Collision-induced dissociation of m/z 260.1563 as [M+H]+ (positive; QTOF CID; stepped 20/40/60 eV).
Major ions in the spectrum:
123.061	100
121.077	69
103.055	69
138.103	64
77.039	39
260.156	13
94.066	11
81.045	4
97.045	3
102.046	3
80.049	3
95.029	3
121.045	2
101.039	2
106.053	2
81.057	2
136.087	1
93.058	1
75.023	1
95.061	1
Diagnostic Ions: 77.039 = phenyl
Formula: C15H18FN3
Smiles: CC(NC1CCc2[nH]ncc2C1)c1cccc(F)c1
